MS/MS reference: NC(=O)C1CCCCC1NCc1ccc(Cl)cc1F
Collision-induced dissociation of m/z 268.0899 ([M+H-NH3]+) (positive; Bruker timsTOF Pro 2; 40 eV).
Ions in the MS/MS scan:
strong (>30%): 143.007
medium (5-30%): 81.070 158.014 83.083 125.042 156.988
weak (<5%): 160.018 95.027 77.038
Ion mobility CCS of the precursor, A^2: 158.5
